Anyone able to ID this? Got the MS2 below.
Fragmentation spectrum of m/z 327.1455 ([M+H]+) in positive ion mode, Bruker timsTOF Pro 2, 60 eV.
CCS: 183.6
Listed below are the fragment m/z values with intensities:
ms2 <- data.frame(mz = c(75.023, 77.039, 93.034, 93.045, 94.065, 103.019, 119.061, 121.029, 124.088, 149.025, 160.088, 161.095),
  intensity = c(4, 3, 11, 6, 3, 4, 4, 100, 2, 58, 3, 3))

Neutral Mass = 326.1379
Precursor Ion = C17H19N4O3+
Fragments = 160.088 C9H10N3+; 149.025 C8H5O3+; 121.029 C7H5O2+; 119.061 C7H7N2+; 103.019 C7H3O+; 93.045 C5H5N2+; 93.034 C6H5O+; 75.023 C6H3+
Diagnostic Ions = 77.039 = phenyl
Formula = C17H18N4O3
Rdbe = 11
Groups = carboxylic acid; amide; benzene ring
Smiles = O=C(O)c1cccc(C(=O)NCc2nnc(C3CC3)n2C2CC2)c1
Name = 3-{[(4,5-dicyclopropyl-4H-1,2,4-triazol-3-yl)methyl]carbamoyl}benzoic acid
